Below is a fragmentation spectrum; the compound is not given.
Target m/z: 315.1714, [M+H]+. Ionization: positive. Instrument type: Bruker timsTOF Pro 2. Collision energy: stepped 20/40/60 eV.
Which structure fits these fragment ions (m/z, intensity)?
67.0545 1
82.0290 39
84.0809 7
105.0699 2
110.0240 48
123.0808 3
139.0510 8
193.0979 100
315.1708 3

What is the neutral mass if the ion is [M+H]+? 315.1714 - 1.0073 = 314.1641 Da.
Formula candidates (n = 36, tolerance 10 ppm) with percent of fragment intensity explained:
C15H23FN2O4 -0.2 ppm, 100%
C18H22N2O3 +3.4 ppm, 100%
C13H23ClN6O +6.2 ppm, 100%
C12H23N6O2P +6.7 ppm, 100%
Equal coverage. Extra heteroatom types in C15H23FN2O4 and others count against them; C18H22N2O3 stands (+3.4 ppm, RDBE 9).
Main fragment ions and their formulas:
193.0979 C10H13N2O2+, loss of C8H10O
139.0510 C6H7N2O2+, loss of C12H16O
123.0808 C8H11O+, loss of C10H12N2O2
110.0240 C5H4NO2+, loss of C13H19NO
84.0809 C5H10N+, loss of C13H13NO3; tetrahydropyridinium (piperidine type)
82.0290 C4H4NO+, loss of C14H19NO2
Bond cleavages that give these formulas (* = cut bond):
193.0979 *C1CCN(C(=O)c2cc(C)no2)CC1
123.0808 *Oc1cc(C)ccc1C
110.0240 *C(=O)c1cc(C)no1
84.0809 *C1CCN(*)CC1
Correct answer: Cc1ccc(C)c(OC2CCN(C(=O)c3cc(C)no3)CC2)c1 with formula C18H22N2O3
